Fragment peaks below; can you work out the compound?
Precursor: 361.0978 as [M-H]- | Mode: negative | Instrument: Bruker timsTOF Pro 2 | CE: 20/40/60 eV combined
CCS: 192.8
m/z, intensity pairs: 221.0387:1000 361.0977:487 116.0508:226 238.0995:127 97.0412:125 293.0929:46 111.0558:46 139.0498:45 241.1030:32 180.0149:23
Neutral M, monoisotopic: 362.1049. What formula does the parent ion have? C16H17N4O4S-. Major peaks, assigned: 221.0387 C10H9N2O2S-; 116.0508 C8H6N-; 97.0412 C4H5N2O-. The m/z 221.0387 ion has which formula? C10H9N2O2S-. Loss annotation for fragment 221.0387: C6H8N2O2. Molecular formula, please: C16H18N4O4S. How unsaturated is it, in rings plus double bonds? 10. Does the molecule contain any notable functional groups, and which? nitrile, sulfonamide, benzene ring, morpholine. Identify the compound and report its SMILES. CCc1nnc(C2CN(S(=O)(=O)Cc3cccc(C#N)c3)CCO2)o1. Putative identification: 3-({[2-(5-ethyl-1,3,4-oxadiazol-2-yl)morpholin-4-yl]sulfonyl}methyl)benzonitrile.
